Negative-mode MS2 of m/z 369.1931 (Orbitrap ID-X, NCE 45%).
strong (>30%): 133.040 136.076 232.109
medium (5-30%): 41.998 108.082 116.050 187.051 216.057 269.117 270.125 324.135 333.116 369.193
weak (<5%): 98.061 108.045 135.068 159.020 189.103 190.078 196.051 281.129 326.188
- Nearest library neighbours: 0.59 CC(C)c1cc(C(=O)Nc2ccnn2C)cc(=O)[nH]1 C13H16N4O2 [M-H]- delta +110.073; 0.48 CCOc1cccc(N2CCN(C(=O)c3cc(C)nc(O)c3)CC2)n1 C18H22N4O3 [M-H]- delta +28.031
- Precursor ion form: [M-H]-
- Proposed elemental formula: C20H26N4O3
- Which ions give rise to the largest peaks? 232.109 C12H14N3O2-; 136.076 C8H10NO-; 133.040 C7H5N2O-
- functional_groups: amide; tertiary amine; benzene ring; pyridine
- SMILES: c1(NC(=O)c2cc(C(C)C)[nH]c(=O)c2)ccc(NC(=O)CCN(C)C)cc1
